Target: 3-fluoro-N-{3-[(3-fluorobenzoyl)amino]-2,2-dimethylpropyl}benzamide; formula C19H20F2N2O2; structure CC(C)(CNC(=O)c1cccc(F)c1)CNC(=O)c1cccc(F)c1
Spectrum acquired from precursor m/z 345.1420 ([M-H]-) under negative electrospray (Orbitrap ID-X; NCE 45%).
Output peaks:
<peak_mz>41.9980 95.0296 138.0352 192.0824 249.1031 345.1409</peak_mz>
<RelativeIntensity>1.00 0.42 0.37 0.09 0.12 0.34</RelativeIntensity>
<annotation>"CNO-" "C6H4F-" "" "" "" "C19H19F2N2O2-"</annotation>
